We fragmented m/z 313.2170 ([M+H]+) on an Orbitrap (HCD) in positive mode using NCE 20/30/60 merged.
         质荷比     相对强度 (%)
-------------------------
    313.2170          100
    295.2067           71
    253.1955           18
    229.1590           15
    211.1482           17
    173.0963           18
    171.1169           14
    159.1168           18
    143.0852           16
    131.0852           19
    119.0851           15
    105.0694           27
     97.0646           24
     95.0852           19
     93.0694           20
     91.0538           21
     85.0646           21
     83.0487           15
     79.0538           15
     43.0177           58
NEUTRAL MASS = 312.2089
PRECURSOR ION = C21H29O2+
FRAGMENTS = 295.2067 C21H27O+, 105.0694 C8H9+, 97.0646 C6H9O+, 85.0646 C5H9O+, 43.0177 C2H3O+
NEUTRAL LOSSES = H2O (water) to 295.2067
FORMULA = C21H28O2
RDBE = 8
CLASS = Steroids and steroid derivatives / Pregnane steroids
GROUPS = ketone, steroid-type tetracycle
NAME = Pregna-4,6-diene-3,20-dione
SMILES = CC(=O)C1CCC2C3C=CC4=CC(=O)CCC4(C)C3CCC12C
